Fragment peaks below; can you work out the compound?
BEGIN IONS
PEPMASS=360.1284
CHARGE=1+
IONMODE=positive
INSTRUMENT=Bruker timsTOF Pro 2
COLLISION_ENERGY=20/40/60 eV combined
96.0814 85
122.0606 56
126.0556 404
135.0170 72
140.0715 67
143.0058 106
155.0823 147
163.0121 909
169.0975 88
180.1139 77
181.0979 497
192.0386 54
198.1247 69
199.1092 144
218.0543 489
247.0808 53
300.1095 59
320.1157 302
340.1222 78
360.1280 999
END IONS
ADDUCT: [M+H]+
PRECURSOR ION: C14H17F3N5O3+
FORMULA: C14H16F3N5O3
NAME: N-methyl-5-oxo-1-{1-[5-(trifluoromethyl)-1H-imidazole-4-carbonyl]azetidin-3-yl}pyrrolidine-3-carboxamide
SMILES: CNC(=O)C1CC(=O)N(C2CN(C(=O)c3nc[nH]c3C(F)(F)F)C2)C1
